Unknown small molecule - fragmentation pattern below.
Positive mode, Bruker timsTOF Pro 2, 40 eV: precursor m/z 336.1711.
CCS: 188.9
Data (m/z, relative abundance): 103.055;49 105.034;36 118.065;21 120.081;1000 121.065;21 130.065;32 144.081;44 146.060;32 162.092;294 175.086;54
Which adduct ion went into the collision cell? [M+H]+. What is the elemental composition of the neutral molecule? C20H21N3O2. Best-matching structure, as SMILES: C(C)(NCc1cc(-c2ccccc2)on1)c1cccc(NC(C)=O)c1.
